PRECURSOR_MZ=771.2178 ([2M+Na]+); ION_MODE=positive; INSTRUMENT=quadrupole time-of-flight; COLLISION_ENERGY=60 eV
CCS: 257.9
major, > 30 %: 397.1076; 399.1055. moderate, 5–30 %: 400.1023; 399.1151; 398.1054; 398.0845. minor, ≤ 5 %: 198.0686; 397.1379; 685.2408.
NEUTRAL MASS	374.1146
FORMULA	C18H19ClN4O3
SMILES	COC1CC(c2nnc(C)o2)N(C(=O)Cc2c[nH]c3ccc(Cl)cc23)C1
